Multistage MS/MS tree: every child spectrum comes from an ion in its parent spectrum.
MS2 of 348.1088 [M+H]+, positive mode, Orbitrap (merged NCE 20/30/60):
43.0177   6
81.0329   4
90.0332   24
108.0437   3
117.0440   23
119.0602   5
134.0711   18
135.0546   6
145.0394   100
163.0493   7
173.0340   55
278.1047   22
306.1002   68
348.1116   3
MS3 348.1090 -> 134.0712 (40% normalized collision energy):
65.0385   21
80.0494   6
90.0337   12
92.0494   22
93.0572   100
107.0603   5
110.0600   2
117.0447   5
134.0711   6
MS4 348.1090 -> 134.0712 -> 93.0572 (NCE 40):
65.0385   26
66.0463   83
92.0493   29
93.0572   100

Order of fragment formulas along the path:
C18H14N5O3+ -(C11H6N2O3)-> C7H8N3+ -(CHN2)-> C6H7N+
Top-ranked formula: C18H13N5O3
Give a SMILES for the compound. c1(C(=O)Nc2cccc(-c3noc(C)n3)c2)ccc(-c2ncon2)cc1
